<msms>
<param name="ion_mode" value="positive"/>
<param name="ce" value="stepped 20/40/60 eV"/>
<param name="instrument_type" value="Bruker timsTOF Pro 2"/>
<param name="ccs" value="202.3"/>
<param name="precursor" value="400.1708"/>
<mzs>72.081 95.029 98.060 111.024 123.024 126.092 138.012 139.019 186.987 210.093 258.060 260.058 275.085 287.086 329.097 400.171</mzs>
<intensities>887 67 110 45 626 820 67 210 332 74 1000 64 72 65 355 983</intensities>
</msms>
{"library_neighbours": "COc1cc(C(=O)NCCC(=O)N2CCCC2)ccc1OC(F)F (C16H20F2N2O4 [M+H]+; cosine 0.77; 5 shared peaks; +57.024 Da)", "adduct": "[M+H]+", "neutral_mass": "399.1628", "formula": "C18H26FN3O4S", "precursor_ion": "C18H27FN3O4S+", "smiles": "CCN(CC)S(=O)(=O)c1ccc(F)c(C(=O)NCCC(=O)N2CCCC2)c1"}
